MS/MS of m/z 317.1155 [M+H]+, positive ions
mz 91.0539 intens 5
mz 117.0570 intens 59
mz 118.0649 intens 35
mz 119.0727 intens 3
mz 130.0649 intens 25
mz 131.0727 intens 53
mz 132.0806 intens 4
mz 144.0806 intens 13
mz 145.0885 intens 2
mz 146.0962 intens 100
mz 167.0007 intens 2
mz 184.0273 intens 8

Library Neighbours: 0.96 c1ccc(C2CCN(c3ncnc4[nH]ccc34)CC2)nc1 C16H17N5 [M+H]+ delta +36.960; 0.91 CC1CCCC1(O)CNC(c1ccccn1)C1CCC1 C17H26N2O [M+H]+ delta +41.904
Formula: C16H17ClN4O
Precursor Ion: C16H18ClN4O+
Fragments: 146.0962 C10H12N+, 131.0727 C9H9N+, 130.0649 C9H8N+, 118.0649 C8H8N+, 117.0570 C8H7N+
Smiles: NC(=O)c1cnc(N2CCC(c3ccccn3)CC2)c(Cl)c1
Instrument: Orbitrap ID-X
Collision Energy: NCE 60%
